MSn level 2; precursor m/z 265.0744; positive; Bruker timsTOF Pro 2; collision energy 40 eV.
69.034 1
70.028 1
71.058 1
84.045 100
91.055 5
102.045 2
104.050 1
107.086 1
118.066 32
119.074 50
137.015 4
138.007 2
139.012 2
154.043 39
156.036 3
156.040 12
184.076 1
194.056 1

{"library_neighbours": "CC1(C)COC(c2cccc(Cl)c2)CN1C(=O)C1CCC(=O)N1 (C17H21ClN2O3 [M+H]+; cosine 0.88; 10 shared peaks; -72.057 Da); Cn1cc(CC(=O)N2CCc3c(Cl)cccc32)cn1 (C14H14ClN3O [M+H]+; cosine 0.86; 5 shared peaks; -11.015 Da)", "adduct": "[M+H-CH3OH]+", "candidate_formulas": "C14H17ClN2O3 (+1.9 ppm), C13H17N2O4P (+2.5 ppm), C9H17FN4O4S (-7.1 ppm), C10H21N2O4PS (-8.9 ppm), C11H21ClN2O3S (-9.5 ppm); 41 CHNOPSFCl formulas within 10 ppm", "formula": "C14H17ClN2O3", "fragments": "154.043 C8H9ClN+; 119.074 C8H9N+; 84.045 C4H6NO+", "rdbe": "7", "name": "(2R)-N-[2-(3-chlorophenyl)-2-methoxyethyl]-5-oxopyrrolidine-2-carboxamide", "smiles": "c1cc(Cl)cc(C(CNC(=O)C2CCC(=O)N2)OC)c1"}
